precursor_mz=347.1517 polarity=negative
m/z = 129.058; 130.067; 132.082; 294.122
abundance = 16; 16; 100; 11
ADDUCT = [M-H]-
FORMULA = C20H20N4O2
NAME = N'-(2-cyanoethyl)-N-(2,3-dihydro-1H-inden-5-yl)-N'-[(pyridin-2-yl)methyl]ethanediamide
SMILES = N#CCCN(Cc1ccccn1)C(=O)C(=O)Nc1ccc2c(c1)CCC2
INSTRUMENT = Bruker timsTOF Pro 2
COLLISION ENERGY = 40 eV
CCS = 212.1
